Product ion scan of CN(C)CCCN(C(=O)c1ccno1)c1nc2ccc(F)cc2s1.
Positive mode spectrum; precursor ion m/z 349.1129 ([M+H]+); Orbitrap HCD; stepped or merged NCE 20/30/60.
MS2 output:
s above 30% of base peak: 219.002 [C10H4FN2OS+] 304.055 [C14H11FN3O2S+] 349.113 [C16H18FN4O2S+] | m 5-30%: 58.065 [C3H8N+] 84.080 [C5H10N+] 86.096 [C5H12N+] 191.007 [C9H4FN2S+] 191.991 [C9H3FNOS+] 237.013 237.997 276.060 [C13H11FN3OS+] | w below 5%: 129.102 [C6H13N2O+]
